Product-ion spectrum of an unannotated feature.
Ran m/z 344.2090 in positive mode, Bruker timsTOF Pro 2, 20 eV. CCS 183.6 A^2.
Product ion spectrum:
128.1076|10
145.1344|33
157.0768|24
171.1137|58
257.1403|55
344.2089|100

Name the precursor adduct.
[M+H]+
Elemental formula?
C18H25N5O2
Top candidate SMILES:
CC(CNC(=O)NCc1ccc(-c2ccn[nH]2)cc1)N1CCOCC1
Assigned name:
1-[2-(morpholin-4-yl)propyl]-3-{[4-(1H-pyrazol-5-yl)phenyl]methyl}urea
